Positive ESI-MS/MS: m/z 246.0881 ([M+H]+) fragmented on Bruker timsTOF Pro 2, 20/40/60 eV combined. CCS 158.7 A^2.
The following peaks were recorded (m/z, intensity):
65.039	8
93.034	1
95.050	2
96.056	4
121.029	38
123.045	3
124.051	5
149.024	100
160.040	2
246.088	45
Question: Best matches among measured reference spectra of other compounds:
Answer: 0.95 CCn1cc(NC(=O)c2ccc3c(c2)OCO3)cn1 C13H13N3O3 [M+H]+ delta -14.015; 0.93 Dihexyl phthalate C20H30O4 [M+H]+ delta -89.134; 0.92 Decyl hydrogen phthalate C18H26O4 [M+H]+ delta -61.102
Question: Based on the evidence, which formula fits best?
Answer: C12H11N3O3
Question: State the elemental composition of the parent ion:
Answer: C12H12N3O3+
Question: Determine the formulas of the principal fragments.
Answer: 149.024 C8H5O3+, 124.051 C5H6N3O+, 121.029 C7H5O2+, 96.056 C4H6N3+, 65.039 C5H5+
Question: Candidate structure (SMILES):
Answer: Cn1cc(NC(=O)c2ccc3c(c2)OCO3)cn1
Question: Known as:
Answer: N-(1-methyl-1H-pyrazol-4-yl)-1,3-dioxaindane-5-carboxamide
